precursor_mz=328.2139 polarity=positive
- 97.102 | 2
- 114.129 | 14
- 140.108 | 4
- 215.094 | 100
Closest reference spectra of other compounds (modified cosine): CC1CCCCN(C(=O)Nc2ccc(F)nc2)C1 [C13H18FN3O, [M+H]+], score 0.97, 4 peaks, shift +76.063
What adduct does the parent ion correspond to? [M+H]+
Neutral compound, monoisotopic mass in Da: 327.2059
Identify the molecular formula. C18H25N5O
Major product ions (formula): 215.094 C11H11N4O+, 140.108 C8H14NO+, 114.129 C7H16N+
In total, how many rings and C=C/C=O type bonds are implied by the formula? 9
2D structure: Cc1ccnc(-n2nc(C)cc2NC(=O)N2CC(C)CC2(C)C)c1
Which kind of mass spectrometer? Bruker timsTOF Pro 2
Energy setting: 20 eV
CCS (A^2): 182.9
